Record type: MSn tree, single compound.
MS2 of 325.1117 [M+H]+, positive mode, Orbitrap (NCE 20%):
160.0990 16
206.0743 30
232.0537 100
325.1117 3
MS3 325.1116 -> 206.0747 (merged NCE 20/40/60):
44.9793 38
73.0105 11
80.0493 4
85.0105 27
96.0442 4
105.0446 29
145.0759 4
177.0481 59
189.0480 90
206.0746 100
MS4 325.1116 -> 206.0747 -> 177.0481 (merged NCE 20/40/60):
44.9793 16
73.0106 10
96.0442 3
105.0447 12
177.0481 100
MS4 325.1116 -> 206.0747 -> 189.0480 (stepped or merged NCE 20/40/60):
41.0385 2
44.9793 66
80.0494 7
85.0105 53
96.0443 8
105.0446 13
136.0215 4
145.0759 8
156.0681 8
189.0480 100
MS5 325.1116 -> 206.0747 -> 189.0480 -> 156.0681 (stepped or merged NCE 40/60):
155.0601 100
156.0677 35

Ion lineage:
C17H17N4OS+ -(C7H5NO)-> C10H12N3S+ -(CH3N)-> C9H9N2S+
C17H17N4OS+ -(C7H5NO)-> C10H12N3S+ -(H3N)-> C10H9N2S+ -(HS)-> C10H8N2+
Deduce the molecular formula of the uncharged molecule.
C17H16N4OS
Molecular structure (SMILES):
O=C(NCCc1csc(-c2ccccn2)n1)Nc1ccccc1
Which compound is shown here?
N-phenyl-N'-{2-[2-(2-pyridinyl)-1,3-thiazol-4-yl]ethyl}urea
